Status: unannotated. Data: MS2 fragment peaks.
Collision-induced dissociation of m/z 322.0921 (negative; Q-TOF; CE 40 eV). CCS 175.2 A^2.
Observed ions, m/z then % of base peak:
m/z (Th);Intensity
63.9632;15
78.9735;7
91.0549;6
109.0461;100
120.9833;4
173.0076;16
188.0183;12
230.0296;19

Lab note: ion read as [M-H]-, so M = 322.0921 + 1.0073 = 323.0994 Da.
Elemental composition C16H18FNO3S (+0.7 ppm, RDBE 8), picked from 53 formulas within 10 ppm.
Given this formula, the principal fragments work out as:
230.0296 C9H9FNO3S-, loss of toluene (C7H8)
188.0183 C7H7FNO2S-, loss of C9H10O
173.0076 C7H6FO2S-, loss of C9H11NO
120.9833 C2H3NO3S-, loss of C14H14F
109.0461 C7H6F-, loss of C9H11NO3S
91.0549 C7H7-, loss of C9H10FNO3S
78.9735 HNO2S-, loss of C16H16FO
63.9632 O2S-, loss of C16H17FNO
Candidate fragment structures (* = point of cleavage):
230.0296 *C(O)CNS(=O)(=O)Cc1cccc(F)c1
188.0183 *NS(=O)(=O)Cc1cccc(F)c1
173.0076 *S(=O)(=O)Cc1cccc(F)c1
120.9833 *C(O)CNS(*)(=O)=O
Verdict: 1-(3-fluorophenyl)-N-(2-hydroxy-3-phenylpropyl)methanesulfonamide, formula C16H18FNO3S, SMILES O=S(=O)(Cc1cccc(F)c1)NCC(O)Cc1ccccc1.
